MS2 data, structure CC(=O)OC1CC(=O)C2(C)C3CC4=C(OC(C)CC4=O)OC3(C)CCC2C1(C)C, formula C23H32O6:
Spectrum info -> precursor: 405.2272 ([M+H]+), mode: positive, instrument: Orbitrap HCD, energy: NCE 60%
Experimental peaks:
69.0332; 999 [C4H5O+]
145.1010; 923 [C11H13+]
119.0853; 892 [C9H11+]
99.0074; 886 [C4H3O3+]
123.0438; 797 [C7H7O2+]
141.0545; 759 [C7H9O3+]
105.0696; 699 [C8H9+]
107.0852; 630 [C8H11+]
121.1010; 571 [C9H13+]
133.1009; 543 [C10H13+]
187.1482; 517 [C14H19+]
173.1324; 513 [C13H17+]
159.1167; 439 [C12H15+]
67.0539; 399 [C5H7+]
157.1010; 394 [C12H13+]
95.0489; 390 [C6H7O+]
